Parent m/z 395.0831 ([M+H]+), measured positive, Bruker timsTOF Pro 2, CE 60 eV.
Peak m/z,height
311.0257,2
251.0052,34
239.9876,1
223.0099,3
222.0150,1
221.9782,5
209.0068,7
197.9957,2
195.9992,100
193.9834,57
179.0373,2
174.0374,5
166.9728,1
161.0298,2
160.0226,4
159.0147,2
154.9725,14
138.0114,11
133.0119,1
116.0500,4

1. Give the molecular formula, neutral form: C18H19ClN2O4S
2. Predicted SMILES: O=C(O)CCN(C(=O)c1cnc(-c2ccccc2Cl)s1)C1CCOCC1
